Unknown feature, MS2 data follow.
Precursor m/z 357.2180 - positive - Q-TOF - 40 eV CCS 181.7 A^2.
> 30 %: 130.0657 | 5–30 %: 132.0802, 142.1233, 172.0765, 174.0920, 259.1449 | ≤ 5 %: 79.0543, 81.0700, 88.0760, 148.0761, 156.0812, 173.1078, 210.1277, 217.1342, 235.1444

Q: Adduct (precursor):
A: [M+H]+
Q: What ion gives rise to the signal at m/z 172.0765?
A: C11H10NO+
Q: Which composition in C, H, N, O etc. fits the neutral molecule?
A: C21H28N2O3
Q: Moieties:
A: amide; benzene ring; morpholine
Q: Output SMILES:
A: CC(=O)N1CC(CCC(=O)N2CCOCC23CCCC3)c2ccccc21
